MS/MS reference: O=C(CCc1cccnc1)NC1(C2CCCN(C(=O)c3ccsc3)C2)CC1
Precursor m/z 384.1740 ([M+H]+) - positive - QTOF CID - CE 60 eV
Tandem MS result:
Dominant (30-100%) at m/z 110.990 [C5H3OS+].
Intermediate (5-30%) at m/z 124.113 [C8H14N+], 106.065 [C7H8N+], 82.995 [C4H3S+].
Minor (0-5%) at m/z 134.060 [C8H8NO+], 122.097 [C8H12N+], 107.086 [C8H11+], 98.097 [C6H12N+], 96.081 [C6H10N+], 95.073 [C6H9N+], 94.065 [C6H8N+], 91.054 [C7H7+], 79.054 [C6H7+].
